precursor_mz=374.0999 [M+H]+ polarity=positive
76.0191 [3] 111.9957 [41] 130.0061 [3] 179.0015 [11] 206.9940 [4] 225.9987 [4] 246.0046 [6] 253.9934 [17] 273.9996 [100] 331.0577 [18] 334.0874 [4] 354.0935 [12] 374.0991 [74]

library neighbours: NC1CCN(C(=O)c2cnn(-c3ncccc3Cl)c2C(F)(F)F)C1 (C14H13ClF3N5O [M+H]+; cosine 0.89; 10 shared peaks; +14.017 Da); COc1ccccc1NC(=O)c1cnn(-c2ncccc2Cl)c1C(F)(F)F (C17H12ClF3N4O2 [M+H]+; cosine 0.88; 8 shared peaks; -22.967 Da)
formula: C15H15ClF3N5O
precursor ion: C15H16ClF3N5O+
neutral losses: FH (hydrogen fluoride) to 354.0935
smiles: FC(F)(F)c1c(C(=O)N2CCCNCC2)cnn1-c1ncccc1Cl
name: 1-[1-(3-chloropyridin-2-yl)-5-(trifluoromethyl)-1H-pyrazole-4-carbonyl]-1,4-diazepane
instrument: Bruker timsTOF Pro 2
collision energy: stepped 20/40/60 eV
ccs: 180.5
